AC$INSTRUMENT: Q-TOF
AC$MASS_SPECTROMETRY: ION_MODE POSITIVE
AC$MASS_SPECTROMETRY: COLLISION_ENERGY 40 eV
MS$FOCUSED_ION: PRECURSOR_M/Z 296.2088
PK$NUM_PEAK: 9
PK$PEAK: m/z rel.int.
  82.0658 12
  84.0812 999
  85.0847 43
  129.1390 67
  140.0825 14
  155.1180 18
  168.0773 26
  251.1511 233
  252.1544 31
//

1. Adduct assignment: [M+H]+
2. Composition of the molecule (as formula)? C14H25N5O2
3. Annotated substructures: methoxy, tertiary amine, urea, pyrrolidine, pyrazole
4. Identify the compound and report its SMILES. C(COC)n1cc(NC(=O)N2CCCC2CN(C)C)cn1
